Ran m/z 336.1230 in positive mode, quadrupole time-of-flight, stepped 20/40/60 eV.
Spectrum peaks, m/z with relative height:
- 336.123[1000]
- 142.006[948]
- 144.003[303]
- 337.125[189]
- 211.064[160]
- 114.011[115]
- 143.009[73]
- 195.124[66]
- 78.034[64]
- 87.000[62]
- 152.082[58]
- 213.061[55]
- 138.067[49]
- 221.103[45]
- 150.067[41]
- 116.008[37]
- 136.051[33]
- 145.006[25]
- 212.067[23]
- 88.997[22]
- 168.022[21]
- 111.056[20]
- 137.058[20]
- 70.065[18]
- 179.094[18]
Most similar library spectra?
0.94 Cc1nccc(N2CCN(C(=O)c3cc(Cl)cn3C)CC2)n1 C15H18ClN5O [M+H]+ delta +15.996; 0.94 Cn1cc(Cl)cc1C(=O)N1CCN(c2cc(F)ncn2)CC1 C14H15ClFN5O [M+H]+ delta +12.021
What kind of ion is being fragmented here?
[M+H]+
Formulas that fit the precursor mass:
C15H18ClN5O2 (+2.4 ppm), C13H23ClN3O3P (-2.5 ppm), C10H23F2N3O3S2 (+2.5 ppm), C15H20F3NO2S (-2.9 ppm), C12H21F4NO3S (-6.3 ppm); 68 CHNOPSFCl formulas within 10 ppm
Which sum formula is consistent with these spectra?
C15H18ClN5O2
SMILES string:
C1CN(c2cc(OC)ncn2)CCN1C(=O)c1cc(Cl)cn1C
